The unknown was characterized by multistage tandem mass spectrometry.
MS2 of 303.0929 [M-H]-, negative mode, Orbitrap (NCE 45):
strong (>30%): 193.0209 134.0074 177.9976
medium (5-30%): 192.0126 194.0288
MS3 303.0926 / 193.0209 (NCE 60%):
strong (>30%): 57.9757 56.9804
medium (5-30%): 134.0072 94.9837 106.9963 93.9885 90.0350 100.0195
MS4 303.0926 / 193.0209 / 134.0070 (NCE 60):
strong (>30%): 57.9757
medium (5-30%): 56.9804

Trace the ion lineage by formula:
C14H15N4O2S-, minus C5H8N3 gives C9H7NO2S-, minus C2H3O2 gives C7H4NS-
Q: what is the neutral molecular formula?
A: C14H16N4O2S
Q: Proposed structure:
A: N(CCn1ccnc1)Cc1cc2cc(C(=O)OC)[nH]c2s1
